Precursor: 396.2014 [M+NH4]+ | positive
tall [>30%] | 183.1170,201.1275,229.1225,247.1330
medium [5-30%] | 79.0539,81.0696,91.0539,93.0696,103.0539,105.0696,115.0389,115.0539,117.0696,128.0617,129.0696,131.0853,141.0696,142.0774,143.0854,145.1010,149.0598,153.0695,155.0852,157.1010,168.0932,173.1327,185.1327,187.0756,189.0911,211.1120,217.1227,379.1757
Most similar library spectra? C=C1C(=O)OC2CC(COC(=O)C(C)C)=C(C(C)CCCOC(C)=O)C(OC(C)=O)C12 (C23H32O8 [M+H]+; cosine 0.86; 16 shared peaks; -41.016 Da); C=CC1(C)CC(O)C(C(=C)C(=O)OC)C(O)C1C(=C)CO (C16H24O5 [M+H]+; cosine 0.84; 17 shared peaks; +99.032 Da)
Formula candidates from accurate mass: C20H26O7 (-0.7 ppm), C16H22F4N4O2 (-0.8 ppm), C15H29F3O5S (-3.2 ppm), C13H23F5N4O3 (-3.9 ppm); 43 CHNOPSFCl formulas within 5 ppm
Elemental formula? C20H26O7
Name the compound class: Terpene lactones
Biosynthesis-based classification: Terpenoids / Sesquiterpenoids / Germacrane sesquiterpenoids
Structure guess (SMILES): C=C(C(=O)OC1CC(C)=CCCC(CO)=CC2OC(=O)C(=C)C21)C(O)CO
Identity: cnicin
Genus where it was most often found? Centaurea
Which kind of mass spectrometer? Orbitrap ID-X
Energy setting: stepped or merged NCE 15/20/60
